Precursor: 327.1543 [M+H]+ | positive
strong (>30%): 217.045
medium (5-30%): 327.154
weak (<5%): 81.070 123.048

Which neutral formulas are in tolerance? C16H23FN2O2S (+1.8 ppm), C11H19ClN10 (-3.8 ppm), C16H26N2OS2 (-5.0 ppm), C13H25Cl2FN4 (+9.2 ppm); 43 CHNOPSFCl formulas within 10 ppm. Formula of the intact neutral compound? C16H23FN2O2S. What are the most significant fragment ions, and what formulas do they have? 81.070 C6H9+. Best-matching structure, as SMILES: CNS(=O)(=O)c1ccc(N2CCC3CCCCC3C2)c(F)c1. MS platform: Bruker timsTOF Pro 2. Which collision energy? 40 eV. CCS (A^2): 179.9.
